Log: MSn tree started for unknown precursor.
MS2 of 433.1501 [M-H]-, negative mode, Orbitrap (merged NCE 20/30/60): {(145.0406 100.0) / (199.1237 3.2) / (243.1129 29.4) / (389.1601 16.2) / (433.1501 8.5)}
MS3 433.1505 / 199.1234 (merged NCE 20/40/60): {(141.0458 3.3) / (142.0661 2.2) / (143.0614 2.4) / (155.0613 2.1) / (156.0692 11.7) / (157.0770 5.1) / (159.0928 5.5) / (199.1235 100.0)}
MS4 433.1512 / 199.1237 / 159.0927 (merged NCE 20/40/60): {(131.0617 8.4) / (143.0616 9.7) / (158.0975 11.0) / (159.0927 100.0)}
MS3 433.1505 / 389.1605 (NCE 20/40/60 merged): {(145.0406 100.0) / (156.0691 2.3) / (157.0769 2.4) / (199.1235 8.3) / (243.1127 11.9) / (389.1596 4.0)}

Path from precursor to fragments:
C23H21N4O5-, minus C10H6N2O5 gives C13H15N2-, minus C3H4 gives C10H11N2-
C23H21N4O5-, minus CO2 gives C22H21N4O3-
FORMULA	C23H22N4O5
SMILES	c12ccccc1N1C(=O)C(C)(C)NC1C2(O)CC(C(=O)O)n1cnc2ccccc2c1=O
NAME	Tryptoquivaline Q
